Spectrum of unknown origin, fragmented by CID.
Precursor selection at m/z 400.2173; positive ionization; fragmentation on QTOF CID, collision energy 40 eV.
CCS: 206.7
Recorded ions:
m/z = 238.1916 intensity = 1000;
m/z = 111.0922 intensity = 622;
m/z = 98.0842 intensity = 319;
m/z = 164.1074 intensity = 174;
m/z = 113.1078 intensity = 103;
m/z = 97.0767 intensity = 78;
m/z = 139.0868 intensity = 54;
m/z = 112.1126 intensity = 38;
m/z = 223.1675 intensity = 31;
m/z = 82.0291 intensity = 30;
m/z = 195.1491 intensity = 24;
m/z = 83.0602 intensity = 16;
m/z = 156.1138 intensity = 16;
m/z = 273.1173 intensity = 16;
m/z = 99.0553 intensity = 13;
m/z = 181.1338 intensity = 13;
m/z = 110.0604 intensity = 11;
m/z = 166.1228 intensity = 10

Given [M+H]+, one obtains M = 400.2173 - 1.0073 = 399.2100 Da.
Taking C21H29N5OS from the 61 candidates at 10 ppm (+1.9 ppm error, RDBE 10).
Explained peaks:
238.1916 C13H24N3O+, loss of C8H6N2S
164.1074 C10H14NO+, loss of C11H16N4S
139.0868 C7H11N2O+, loss of C14H19N3S
113.1078 C6H13N2+, loss of C15H17N3OS
111.0922 C6H11N2+, loss of C15H19N3OS
98.0842 C5H10N2+, loss of C16H20N3OS
97.0767 C5H9N2+, loss of C16H21N3OS
Bond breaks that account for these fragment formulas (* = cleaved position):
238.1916 *CN1CCN(CC(=O)NC2CCCCC2)CC1
139.0868 *CN1CCN(CC(*)=O)CC1
113.1078 *CN1CCN(C*)CC1
111.0922 *CN1CCN(C*)CC1
Output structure O=C(CN1CCN(Cc2nnc(-c3ccccc3)s2)CC1)NC1CCCCC1, formula C21H29N5OS.
